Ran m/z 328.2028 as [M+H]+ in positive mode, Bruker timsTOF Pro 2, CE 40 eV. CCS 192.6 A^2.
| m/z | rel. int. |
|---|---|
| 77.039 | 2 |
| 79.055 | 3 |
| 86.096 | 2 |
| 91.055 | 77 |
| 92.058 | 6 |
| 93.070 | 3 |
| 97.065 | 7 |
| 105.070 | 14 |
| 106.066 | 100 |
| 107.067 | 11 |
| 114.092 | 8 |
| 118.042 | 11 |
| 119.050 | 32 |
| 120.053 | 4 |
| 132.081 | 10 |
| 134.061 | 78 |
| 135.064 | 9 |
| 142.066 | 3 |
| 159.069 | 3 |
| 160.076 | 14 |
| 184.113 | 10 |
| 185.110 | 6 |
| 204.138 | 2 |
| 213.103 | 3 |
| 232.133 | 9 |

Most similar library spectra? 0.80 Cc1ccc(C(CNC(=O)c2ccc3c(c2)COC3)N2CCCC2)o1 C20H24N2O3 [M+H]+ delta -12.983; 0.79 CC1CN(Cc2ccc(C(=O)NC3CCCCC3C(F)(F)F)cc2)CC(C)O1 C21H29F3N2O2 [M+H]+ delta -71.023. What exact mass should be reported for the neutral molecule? 327.1947. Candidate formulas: C13H31Cl2N5 (-0.4 ppm), C19H25N3O2 (+2.6 ppm), C9H26FN9OS (-3.0 ppm); 28 CHNOPSFCl formulas within 10 ppm. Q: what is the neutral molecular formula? C19H25N3O2. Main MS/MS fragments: 232.133 C14H18NO2+; 184.113 C13H14N+; 160.076 C10H10NO+; 134.061 C8H8NO+; 132.081 C9H10N+; 119.050 C8H7O+; 106.066 C7H8N+; 91.055 C7H7+. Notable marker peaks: 91.055 = benzyl/tropylium. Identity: 4-[(3,5-dimethyl-1H-pyrazol-1-yl)methyl]-N-(4,4-dimethyloxolan-3-yl)benzamide. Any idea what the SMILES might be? c1cc(C(=O)NC2COCC2(C)C)ccc1Cn1nc(C)cc1C.
